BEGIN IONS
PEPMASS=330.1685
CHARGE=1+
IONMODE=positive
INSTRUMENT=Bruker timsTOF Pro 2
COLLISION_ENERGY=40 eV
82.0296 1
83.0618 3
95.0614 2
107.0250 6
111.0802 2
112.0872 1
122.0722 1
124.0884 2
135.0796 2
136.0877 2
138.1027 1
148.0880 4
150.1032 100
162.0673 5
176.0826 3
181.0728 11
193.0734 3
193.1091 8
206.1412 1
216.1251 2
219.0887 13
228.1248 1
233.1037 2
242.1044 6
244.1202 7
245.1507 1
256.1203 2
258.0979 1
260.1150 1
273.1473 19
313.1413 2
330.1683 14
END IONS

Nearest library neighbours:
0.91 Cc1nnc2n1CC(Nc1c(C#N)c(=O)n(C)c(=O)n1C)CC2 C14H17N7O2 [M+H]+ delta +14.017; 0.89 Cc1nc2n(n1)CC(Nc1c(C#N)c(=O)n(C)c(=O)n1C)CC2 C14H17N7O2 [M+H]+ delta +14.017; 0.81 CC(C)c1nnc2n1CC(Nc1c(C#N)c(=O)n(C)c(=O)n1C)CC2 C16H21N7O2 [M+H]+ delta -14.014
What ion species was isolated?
[M+H]+
Formulas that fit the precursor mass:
C12H20FN7O3 (+0.2 ppm), C13H24N5O3P (-1.4 ppm), C15H19N7O2 (+3.6 ppm), C14H23N3O6 (+7.7 ppm); 37 CHNOPSFCl formulas within 10 ppm
Assigned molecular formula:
C15H19N7O2
What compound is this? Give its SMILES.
CCc1nc2n(n1)CC(Nc1c(C#N)c(=O)n(C)c(=O)n1C)CC2
